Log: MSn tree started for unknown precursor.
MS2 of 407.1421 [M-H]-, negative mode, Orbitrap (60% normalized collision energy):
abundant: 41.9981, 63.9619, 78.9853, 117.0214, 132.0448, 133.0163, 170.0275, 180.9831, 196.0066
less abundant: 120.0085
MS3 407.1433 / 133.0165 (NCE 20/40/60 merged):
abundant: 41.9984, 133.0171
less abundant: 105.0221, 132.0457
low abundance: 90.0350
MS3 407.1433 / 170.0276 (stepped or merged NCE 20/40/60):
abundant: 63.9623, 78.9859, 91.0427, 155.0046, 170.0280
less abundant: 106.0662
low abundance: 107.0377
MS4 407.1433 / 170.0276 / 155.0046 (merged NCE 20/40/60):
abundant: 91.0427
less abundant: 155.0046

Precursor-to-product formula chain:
C23H23N2O3S-, minus C16H15NO gives C7H8NO2S-, minus CH3 gives C6H5NO2S-
Molecular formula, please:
C23H24N2O3S
Tentative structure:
CS(=O)(=O)c1cccc(NC(=O)N2CCC(c3cccc4ccccc34)CC2)c1
